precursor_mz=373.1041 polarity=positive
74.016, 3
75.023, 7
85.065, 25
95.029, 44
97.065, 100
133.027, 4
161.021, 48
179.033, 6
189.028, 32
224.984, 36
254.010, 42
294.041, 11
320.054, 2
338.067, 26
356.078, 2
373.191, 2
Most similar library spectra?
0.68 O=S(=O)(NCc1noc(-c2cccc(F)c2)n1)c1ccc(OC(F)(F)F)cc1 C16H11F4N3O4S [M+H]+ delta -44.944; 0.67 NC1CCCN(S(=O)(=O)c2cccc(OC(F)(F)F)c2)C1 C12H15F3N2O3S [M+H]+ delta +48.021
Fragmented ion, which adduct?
[M+NH4]+
Monoisotopic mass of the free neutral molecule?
355.0701
Possible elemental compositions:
C13H16F3NO5S (+0.4 ppm), C11H22Cl2F2NO3P (+5.7 ppm), C14H21Cl2FNO2P (+8.9 ppm), C12H18ClNO9 (+9.2 ppm), C12H18FNO8S (-9.7 ppm); 112 CHNOPSFCl formulas within 10 ppm
Which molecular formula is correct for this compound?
C13H16F3NO5S
Structure, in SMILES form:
CC1OCCC1(O)CNS(=O)(=O)c1cccc(OC(F)(F)F)c1
MS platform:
Bruker timsTOF Pro 2
Which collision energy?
20/40/60 eV combined
CCS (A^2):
255.4
